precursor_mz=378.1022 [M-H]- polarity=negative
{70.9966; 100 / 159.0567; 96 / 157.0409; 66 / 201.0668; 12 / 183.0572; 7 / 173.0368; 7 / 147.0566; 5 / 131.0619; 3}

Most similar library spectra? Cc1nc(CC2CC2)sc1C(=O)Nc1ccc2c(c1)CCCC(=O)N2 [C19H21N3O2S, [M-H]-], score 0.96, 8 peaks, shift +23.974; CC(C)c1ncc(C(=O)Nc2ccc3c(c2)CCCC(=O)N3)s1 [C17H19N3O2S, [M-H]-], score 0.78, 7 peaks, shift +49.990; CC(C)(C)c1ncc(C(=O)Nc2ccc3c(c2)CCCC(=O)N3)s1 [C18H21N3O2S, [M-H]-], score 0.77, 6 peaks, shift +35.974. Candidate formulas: C9H21ClF2N7O3P (-1.4 ppm), C15H22FNO7S (-1.6 ppm), C19H17N5O2S (-2.2 ppm), C12H22N5O5PS (+4.1 ppm), C13H15FN9O2P (+6.4 ppm); 122 CHNOPSFCl formulas within 10 ppm. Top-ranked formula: C19H17N5O2S. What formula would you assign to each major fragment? 201.0668 C11H9N2O2-, 183.0572 C11H7N2O-, 173.0368 C9H5N2O2-, 159.0567 C9H7N2O-, 157.0409 C9H5N2O-, 147.0566 C8H7N2O-. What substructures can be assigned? amide; lactam; benzene ring; thiazole; pyrimidine. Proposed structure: Cc1nc(-c2ncccn2)sc1C(=O)Nc1ccc2c(c1)CCCC(=O)N2. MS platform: Bruker timsTOF Pro 2. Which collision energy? 60 eV. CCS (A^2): 201.5.
